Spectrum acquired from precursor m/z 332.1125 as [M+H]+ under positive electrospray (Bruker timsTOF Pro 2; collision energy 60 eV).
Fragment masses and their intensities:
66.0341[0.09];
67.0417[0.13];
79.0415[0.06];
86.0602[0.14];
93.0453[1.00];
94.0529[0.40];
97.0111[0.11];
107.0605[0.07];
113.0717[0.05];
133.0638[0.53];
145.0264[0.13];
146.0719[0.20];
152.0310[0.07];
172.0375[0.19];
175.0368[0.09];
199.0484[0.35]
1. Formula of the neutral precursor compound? C16H12F3N5
2. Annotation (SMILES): N#Cc1cc(C(F)(F)F)ccc1NCCc1nnc2ccccn12
